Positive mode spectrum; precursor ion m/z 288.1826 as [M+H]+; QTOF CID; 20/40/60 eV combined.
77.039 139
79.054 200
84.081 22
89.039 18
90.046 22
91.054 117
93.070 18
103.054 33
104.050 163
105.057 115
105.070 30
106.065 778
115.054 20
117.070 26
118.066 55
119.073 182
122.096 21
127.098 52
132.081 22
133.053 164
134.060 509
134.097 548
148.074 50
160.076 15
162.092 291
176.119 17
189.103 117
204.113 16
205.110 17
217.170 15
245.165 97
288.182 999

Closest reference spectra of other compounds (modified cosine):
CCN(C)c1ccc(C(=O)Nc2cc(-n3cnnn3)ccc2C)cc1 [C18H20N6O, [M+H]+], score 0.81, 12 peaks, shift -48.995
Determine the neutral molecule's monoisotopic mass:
287.1746
Which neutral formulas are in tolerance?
C15H21N5O (+2.5 ppm), C14H26ClN3O (-3.9 ppm), C9H23F2N5O3 (-5.5 ppm); 10 CHNOPSFCl formulas within 10 ppm
Suggest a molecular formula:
C15H21N5O
Assign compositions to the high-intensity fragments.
162.092 C10H12NO+; 134.097 C9H12N+; 134.060 C8H8NO+; 106.065 C7H8N+; 79.054 C6H7+
SMILES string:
CCc1ccc(NC(=O)Cn2nnnc2C(C)(C)C)cc1
